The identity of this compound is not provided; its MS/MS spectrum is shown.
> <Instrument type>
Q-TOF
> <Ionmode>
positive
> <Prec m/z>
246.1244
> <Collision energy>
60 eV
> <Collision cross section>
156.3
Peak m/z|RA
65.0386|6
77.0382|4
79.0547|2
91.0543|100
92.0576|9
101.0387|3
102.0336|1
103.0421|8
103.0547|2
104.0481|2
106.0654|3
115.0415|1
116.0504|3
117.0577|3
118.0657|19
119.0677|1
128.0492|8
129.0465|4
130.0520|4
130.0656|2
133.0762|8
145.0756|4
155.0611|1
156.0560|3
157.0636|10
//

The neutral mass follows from [M+H]+ as 246.1244 - 1.0073 = 245.1171 Da.
Neutral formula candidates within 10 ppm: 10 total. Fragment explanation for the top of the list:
C10H16FN3O3 -1.8 ppm, 61%
C13H15N3O2 +2.8 ppm, 98%
C11H20NO3P -3.9 ppm, 59%
C13H15N3O2 was retained as the molecular formula: +2.8 ppm, RDBE 8, best fragment agreement.
Diagnostic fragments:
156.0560 C9H6N3+, loss of C4H10O2
91.0543 C7H7+, loss of C6H9N3O2
77.0382 C6H5+, loss of C7H11N3O2; phenyl
The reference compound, CCOC(=O)c1ncn(-c2ccc(C)cc2)c1N, has the formula C13H15N3O2.
